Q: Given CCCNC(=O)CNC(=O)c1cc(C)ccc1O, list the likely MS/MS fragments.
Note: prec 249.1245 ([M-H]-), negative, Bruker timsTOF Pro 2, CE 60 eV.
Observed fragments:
peaks = [
    (77.040, 13, "C6H5-"),
    (92.027, 4, "C6H4O-"),
    (105.035, 32, "C7H5O-"),
    (106.042, 21, "C7H6O-"),
    (107.050, 100, "C7H7O-"),
    (131.036, 2, "C8H5NO-"),
    (132.046, 25, "C8H6NO-")
]
CCS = 160.3
